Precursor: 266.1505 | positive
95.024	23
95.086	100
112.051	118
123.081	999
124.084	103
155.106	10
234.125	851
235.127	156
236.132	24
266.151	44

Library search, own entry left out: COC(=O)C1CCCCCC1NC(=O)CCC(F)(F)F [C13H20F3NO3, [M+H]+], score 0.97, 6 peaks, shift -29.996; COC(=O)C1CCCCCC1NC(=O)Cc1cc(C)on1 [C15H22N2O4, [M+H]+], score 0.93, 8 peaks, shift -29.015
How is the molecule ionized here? [M+H]+
Formulas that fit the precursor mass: C13H19N3O3 (+2.2 ppm), C11H16FN7 (-7.2 ppm), C13H22ClF2N (+8.8 ppm); 10 CHNOPSFCl formulas within 10 ppm
Best-fit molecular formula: C13H19N3O3
Name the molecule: methyl 2-(1H-pyrazole-3-amido)cycloheptane-1-carboxylate
Tentative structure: COC(=O)C1CCCCCC1NC(=O)c1cc[nH]n1
Which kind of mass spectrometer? Bruker timsTOF Pro 2
CE: 20 eV
Collision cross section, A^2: 157.0
